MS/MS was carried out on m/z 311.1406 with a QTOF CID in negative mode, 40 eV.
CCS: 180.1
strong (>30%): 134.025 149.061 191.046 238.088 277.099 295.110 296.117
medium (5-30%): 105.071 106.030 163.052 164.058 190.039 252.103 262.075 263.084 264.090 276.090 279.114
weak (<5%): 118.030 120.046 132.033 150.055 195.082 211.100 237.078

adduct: [M-H]-
formula: C18H20N2O3
smiles: CNC(=O)c1cc(OC)ccc1NC(=O)c1ccc(C)cc1C
